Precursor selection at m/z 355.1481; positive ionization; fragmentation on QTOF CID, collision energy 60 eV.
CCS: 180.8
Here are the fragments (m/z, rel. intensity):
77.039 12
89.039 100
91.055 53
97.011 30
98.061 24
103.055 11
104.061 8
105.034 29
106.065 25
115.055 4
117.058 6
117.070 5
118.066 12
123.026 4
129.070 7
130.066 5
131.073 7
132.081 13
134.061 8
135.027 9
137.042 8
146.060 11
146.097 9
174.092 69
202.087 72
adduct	[M+H]+
formula	C20H22N2O2S
smiles	C1CCN(Cc2ccc(C(=O)N3CCCC3c3cccs3)cc2)C1=O
name	1-({4-[2-(thiophen-2-yl)pyrrolidine-1-carbonyl]phenyl}methyl)pyrrolidin-2-one
